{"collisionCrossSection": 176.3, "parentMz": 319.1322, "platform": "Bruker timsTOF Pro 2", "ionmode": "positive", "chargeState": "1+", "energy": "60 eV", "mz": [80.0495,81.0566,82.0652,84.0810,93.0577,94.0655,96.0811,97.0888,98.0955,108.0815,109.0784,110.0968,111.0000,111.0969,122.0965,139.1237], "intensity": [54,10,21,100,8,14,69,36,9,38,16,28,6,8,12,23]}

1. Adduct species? [M+H]+
2. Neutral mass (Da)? 318.1247
3. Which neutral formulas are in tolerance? C16H19ClN4O (+0.6 ppm), C11H24FO7P (+1.7 ppm), C12H25Cl2FN2O2 (-8.8 ppm), C22H16F2 (+9.2 ppm); 59 CHNOPSFCl formulas within 10 ppm
4. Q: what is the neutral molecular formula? C16H19ClN4O
5. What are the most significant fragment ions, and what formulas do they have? 139.1237 C8H15N2+; 110.0968 C7H12N+; 108.0815 C7H10N+; 97.0888 C6H11N+; 96.0811 C6H10N+; 84.0810 C5H10N+; 82.0652 C5H8N+; 80.0495 C5H6N+
6. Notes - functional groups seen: secondary amine; tertiary amine; benzene ring; pyrrolidine; aryl chloride
7. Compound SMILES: Clc1cccc(-c2noc(CN3CCCC34CCNC4)n2)c1
